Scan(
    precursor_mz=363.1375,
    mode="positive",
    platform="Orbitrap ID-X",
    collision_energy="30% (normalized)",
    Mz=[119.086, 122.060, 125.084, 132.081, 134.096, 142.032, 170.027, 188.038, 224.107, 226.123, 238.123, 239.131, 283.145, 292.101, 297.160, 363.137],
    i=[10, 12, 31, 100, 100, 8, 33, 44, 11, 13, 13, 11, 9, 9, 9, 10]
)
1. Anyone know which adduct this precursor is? [M+H]+
2. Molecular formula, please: C18H22N2O4S
3. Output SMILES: CC(=O)N1CC2(C1)C(C(=O)N1CCc3ccccc3C1)CCS2(=O)=O
